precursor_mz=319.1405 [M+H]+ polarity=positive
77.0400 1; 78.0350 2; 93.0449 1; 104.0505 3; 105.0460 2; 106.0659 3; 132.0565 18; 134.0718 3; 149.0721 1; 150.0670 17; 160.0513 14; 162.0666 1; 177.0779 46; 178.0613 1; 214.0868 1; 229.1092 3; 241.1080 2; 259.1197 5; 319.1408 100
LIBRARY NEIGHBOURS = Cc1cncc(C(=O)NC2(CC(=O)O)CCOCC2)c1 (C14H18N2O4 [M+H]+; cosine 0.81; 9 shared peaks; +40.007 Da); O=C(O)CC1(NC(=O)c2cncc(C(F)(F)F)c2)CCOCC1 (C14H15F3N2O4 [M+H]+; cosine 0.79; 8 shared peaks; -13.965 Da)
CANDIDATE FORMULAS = C15H24ClFN2S (-0.2 ppm), C8H24ClN6O3P (-1.2 ppm), C15H18N4O4 (+1.3 ppm), C10H21F3N4O2S (-1.6 ppm), C14H21F2N2O2P (+7.4 ppm); 44 CHNOPSFCl formulas within 10 ppm
FORMULA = C15H18N4O4
PRECURSOR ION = C15H19N4O4+
FRAGMENTS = 259.1197 C13H15N4O2+; 177.0779 C8H9N4O+; 160.0513 C8H6N3O+; 132.0565 C7H6N3+; 104.0505 C7H6N+
NEUTRAL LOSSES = C2H4O2 (acetic acid) to 259.1197
SMILES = Cc1[nH]nc2ncc(C(=O)NC3(CC(=O)O)CCOCC3)cc12
INSTRUMENT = Bruker timsTOF Pro 2
COLLISION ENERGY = stepped 20/40/60 eV
CCS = 179.1
